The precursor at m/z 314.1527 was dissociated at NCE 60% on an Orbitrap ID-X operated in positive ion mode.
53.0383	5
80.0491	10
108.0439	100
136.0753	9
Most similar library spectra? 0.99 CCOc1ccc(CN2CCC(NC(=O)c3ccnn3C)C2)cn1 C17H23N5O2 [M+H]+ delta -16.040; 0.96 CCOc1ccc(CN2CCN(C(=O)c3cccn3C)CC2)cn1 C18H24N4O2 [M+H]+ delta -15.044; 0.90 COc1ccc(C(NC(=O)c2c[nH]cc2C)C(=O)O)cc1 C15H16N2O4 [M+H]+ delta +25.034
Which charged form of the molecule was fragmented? [M+H]+
Mass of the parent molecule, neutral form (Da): 313.1460
Provide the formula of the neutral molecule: C14H23N3O3S
Formula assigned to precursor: C14H24N3O3S+
Exercise: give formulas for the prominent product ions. 136.0753 C8H10NO+; 108.0439 C6H6NO+; 80.0491 C5H6N+; 53.0383 C4H5+
Putative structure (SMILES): CCOc1ccc(CN2CCN(S(=O)(=O)CC)CC2)cn1
What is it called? 1-(ETHANESULFONYL)-4-[(6-ETHOXYPYRIDIN-3-YL)METHYL]PIPERAZINE
